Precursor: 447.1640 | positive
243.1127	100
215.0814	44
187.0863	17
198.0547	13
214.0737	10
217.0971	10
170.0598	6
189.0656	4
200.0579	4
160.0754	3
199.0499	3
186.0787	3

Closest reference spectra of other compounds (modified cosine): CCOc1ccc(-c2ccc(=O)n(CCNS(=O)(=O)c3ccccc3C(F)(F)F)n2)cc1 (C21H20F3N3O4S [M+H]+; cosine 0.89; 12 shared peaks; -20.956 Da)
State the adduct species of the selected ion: [M+H]+
From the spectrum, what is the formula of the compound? C22H21F3N4O3
double_bond_equivalents: 13
Structure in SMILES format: c1(NC(=O)NCCn2nc(-c3ccc(OCC)cc3)ccc2=O)ccc(C(F)(F)F)cc1
Instrument: Orbitrap ID-X
Which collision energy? 60% (normalized)
